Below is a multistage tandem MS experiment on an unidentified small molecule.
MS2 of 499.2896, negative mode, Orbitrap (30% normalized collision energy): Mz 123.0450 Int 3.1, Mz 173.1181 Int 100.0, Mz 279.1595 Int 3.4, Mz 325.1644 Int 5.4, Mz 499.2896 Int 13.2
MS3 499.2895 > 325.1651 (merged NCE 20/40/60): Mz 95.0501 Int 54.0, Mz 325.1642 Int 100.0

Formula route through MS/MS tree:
C26H43O9- -(C9H18O3)-> C17H25O6-
1. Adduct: [M-H]-
2. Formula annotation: C26H44O9
3. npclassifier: Polyketides > Linear polyketides
4. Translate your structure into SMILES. CC(=CC(=O)OCCCCCCCCC(=O)O)CC1OCC(CC2OC2C(C)C(C)O)C(O)C1O
5. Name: Mupirocin
